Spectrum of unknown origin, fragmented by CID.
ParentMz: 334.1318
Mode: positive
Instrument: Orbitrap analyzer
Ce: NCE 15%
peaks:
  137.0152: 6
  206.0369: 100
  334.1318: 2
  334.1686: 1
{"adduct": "[M+H]+", "formula": "C17H20ClN3O2", "smiles": "n1c(CN2CC(=O)N(C)C(C)C2)oc(-c2ccc(Cl)cc2)c1C"}
